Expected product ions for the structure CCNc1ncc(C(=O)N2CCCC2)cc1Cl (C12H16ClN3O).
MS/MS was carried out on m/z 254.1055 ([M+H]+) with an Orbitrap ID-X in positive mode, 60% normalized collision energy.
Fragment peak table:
185.0481/13 C8H10ClN2O+
183.0324/24 C8H8ClN2O+
157.0164/100 C6H6ClN2O+
155.0007/77 C6H4ClN2O+
145.0762/3 C9H9N2+
145.0164/11
139.9898/18 C6H3ClNO+
130.0054/16
129.0214/11 C5H6ClN2+
127.0057/25 C5H4ClN2+
121.0396/4 C6H5N2O+
116.0261/16
111.9948/30 C5H3ClN+
99.9947/11
98.0599/5 C5H8NO+
87.9947/32
70.0649/33 C4H8N+
70.0285/32 C3H4NO+
55.0541/22 C4H7+
44.0494/15 C2H6N+
